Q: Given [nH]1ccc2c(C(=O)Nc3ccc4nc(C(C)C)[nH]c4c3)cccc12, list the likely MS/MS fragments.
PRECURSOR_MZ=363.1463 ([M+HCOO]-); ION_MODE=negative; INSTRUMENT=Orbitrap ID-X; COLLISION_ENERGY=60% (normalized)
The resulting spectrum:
above 30% of base peak: 116.050	174.103	200.082. 5-30%: 44.998	317.140.
